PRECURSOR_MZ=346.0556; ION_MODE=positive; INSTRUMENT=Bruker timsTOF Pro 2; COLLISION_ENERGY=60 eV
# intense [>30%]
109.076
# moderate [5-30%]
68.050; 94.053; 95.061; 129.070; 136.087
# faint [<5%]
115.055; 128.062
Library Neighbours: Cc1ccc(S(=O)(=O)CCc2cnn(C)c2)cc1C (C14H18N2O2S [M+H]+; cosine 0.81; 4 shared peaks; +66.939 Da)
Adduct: [M+H]+
Formula: C16H16BrN3O
Fragments: 136.087 C7H10N3+, 129.070 C10H9+, 95.061 C5H7N2+, 94.053 C5H6N2+, 68.050 C4H6N+
Smiles: Cc1nccc(C(=O)NC2CC(c3ccc(Br)cc3)C2)n1
Name: 2-methyl-N-[(1r,3r)-3-(4-bromophenyl)cyclobutyl]pyrimidine-4-carboxamide
